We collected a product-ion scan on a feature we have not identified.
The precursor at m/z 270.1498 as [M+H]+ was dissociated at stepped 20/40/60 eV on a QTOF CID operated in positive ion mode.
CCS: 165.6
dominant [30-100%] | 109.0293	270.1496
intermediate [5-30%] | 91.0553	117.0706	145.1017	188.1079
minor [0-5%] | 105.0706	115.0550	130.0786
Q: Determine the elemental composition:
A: C17H19NO2
Q: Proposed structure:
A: Cc1occc1C(=O)N1CCC(c2ccccc2)CC1
